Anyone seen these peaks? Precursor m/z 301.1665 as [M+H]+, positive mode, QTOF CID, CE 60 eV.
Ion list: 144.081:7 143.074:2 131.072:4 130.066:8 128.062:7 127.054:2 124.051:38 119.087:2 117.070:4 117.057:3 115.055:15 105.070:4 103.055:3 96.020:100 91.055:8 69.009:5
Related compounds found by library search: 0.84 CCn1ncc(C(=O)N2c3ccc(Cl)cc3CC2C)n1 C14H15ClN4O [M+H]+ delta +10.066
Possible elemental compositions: C11H23F3N4S (-1.1 ppm), C10H26Cl2N6 (-1.3 ppm), C16H20N4O2 (+2.0 ppm), C15H25ClN2O2 (-4.1 ppm), C13H26F2O3S (+7.2 ppm); 25 CHNOPSFCl formulas within 10 ppm
Give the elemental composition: C16H20N4O2
Best-matching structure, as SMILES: n1cc(C(=O)N2CCOC(c3ccccc3C)C2)nn1CC
Exam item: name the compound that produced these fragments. 4-(2-ethyl-2H-1,2,3-triazole-4-carbonyl)-2-(2-methylphenyl)morpholine
